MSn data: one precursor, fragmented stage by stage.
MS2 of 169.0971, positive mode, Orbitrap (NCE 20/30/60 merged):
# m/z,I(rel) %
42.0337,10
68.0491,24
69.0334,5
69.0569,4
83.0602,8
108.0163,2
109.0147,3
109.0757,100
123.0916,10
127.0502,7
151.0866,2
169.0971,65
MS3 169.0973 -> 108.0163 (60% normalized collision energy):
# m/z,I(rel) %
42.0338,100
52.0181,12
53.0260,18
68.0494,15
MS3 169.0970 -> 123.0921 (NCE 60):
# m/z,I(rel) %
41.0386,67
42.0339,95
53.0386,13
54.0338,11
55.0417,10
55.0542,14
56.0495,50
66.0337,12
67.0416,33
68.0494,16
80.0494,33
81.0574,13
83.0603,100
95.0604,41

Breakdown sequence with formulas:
C8H13N2O2+ -(CH2O2)-> C7H11N2+
Ionized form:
[M+H]+
What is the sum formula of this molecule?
C8H12N2O2
Canonical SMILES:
Cc1n[nH]c(C)c1CCC(=O)O
